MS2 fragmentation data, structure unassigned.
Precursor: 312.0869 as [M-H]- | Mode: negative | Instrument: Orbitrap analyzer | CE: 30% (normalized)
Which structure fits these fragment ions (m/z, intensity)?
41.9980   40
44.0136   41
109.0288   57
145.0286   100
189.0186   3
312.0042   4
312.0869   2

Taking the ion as [M-H]-, the neutral mass is 312.0869 + 1.0073 = 313.0942 Da.
5 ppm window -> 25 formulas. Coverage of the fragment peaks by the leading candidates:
C12H16ClN5O3 0.0 ppm, 100%
C11H16N5O4P +0.6 ppm, 100%
C17H15NO5 -2.7 ppm, 100%
Tie-break: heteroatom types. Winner C17H15NO5 (-2.7 ppm, RDBE 11); runner-up C12H16ClN5O3 needs more element kinds.
Which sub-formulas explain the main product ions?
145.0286 C9H5O2-, loss of C8H9NO3
109.0288 C6H5O2-, loss of C11H9NO3
44.0136 CH2NO-, loss of C16H12O4
41.9980 CNO-, loss of C16H14O4; cyanate
Fragment-to-structure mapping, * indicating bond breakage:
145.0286 *c1cc(=O)c2ccccc2o1
109.0288 *CC(O)c1ccco1
Spectrum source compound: O=C(NCCC(O)c1ccco1)c1cc(=O)c2ccccc2o1, C17H15NO5.
